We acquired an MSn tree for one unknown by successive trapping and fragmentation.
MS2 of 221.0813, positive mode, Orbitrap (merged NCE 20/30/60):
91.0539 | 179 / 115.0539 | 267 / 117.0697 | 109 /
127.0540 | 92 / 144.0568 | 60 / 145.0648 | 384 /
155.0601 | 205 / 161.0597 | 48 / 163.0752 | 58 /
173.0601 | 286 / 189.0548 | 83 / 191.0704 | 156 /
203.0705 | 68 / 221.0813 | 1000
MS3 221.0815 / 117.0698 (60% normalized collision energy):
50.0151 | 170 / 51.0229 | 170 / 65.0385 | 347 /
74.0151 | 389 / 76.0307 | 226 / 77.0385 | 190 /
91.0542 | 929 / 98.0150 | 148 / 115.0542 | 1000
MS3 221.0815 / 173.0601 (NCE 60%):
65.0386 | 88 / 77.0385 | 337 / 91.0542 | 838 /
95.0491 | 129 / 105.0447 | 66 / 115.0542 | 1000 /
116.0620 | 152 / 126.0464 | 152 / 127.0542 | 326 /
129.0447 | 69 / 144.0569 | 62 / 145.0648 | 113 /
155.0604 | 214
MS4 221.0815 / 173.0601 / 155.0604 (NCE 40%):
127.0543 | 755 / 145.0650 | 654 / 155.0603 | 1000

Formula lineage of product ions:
C12H13O4+, minus CH4O2 gives C11H9O2+
adduct: [M+H-H2O]+
formula: C12H14O5
class: Benzenoids / Tetralins
smiles: COc1cc2c(c(O)c1CO)C(=O)CCC2O
name: (4R)-4,8-dihydroxy-7-(hydroxymethyl)-6-methoxy-1,2,3,4-tetrahydronaphthalen-1-one
